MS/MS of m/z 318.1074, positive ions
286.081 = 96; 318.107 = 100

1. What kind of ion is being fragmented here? [M+H]+
2. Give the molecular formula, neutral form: C16H16FN3OS
3. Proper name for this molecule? N-[2-(2-fluorophenyl)-2-methoxypropyl]-[1,3]thiazolo[4,5-c]pyridin-2-amine
4. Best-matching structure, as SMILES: COC(C)(CNc1nc2cnccc2s1)c1ccccc1F
5. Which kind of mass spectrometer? Orbitrap ID-X
6. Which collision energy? NCE 20
